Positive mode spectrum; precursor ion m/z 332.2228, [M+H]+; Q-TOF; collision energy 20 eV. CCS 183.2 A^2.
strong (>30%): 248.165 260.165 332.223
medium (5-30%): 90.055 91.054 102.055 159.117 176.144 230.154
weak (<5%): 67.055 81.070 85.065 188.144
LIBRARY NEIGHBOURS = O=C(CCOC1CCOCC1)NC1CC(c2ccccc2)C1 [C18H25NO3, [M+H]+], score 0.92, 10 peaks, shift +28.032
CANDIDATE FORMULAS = C17H30FNO4 (-1.1 ppm), C20H29NO3 (+2.4 ppm), C10H27F2N7O3 (+3.6 ppm), C18H26FN5 (-5.1 ppm), C18H28F3NO (+9.7 ppm); 13 CHNOPSFCl formulas within 10 ppm
FORMULA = C20H29NO3
FRAGMENTS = 260.165 C16H22NO2+; 248.165 C15H22NO2+; 230.154 C15H20NO+; 176.144 C12H18N+; 159.117 C12H15+; 102.055 C4H8NO2+; 91.054 C7H7+; 90.055 C3H8NO2+
SMILES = O=C(CCOC1CCOCC1)NC1CCCCC1c1ccccc1
